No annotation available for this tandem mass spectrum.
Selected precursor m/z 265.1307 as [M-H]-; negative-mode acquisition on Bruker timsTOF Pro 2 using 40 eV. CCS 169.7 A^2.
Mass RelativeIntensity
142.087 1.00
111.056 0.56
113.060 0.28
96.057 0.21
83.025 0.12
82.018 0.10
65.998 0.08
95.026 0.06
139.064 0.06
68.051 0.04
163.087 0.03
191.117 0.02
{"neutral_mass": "266.1379", "precursor_ion": "C12H17N4O3-", "fragments": "142.087 C7H12NO2-; 113.060 C6H9O2-; 96.057 C4H6N3-", "formula": "C12H18N4O3", "rdbe": "6", "groups": "carboxylic acid, amide", "name": "2-(cyclopropylmethyl)-3-[(1-ethyl-1H-1,2,3-triazol-4-yl)formamido]propanoic acid", "smiles": "CCn1cc(C(=O)NCC(CC2CC2)C(=O)O)nn1"}
